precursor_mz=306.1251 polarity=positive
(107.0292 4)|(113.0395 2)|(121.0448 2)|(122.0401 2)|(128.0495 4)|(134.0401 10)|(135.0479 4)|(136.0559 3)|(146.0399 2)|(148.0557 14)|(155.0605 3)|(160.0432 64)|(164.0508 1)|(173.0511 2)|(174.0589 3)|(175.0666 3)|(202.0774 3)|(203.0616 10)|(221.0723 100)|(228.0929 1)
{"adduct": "[M+H]+", "formula": "C15H16FN3O3", "fragments": "203.0616 C11H8FN2O+, 174.0589 C10H7FN2+, 160.0432 C9H5FN2+, 155.0605 C10H7N2+", "groups": "ester, amide, methoxy, benzene ring, pyrazole, aryl fluoride", "smiles": "COC(=O)C(C)NC(=O)c1cc(C)n(-c2cccc(F)c2)n1", "instrument": "Orbitrap ID-X", "collision_energy": "NCE 60%"}
